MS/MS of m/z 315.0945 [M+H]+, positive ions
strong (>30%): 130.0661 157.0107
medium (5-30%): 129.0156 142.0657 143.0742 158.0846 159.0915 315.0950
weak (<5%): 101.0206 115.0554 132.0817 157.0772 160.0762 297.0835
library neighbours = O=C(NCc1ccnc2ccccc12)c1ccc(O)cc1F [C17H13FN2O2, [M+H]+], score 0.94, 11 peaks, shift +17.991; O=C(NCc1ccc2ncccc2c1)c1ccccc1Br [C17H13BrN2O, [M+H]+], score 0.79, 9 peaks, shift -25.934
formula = C17H12F2N2O2
groups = amide, phenol, benzene ring, pyridine, aryl fluoride
smiles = O=C(NCc1ccnc2ccccc12)c1cc(F)c(O)c(F)c1
instrument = Bruker timsTOF Pro 2
collision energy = 40 eV
ccs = 174.6
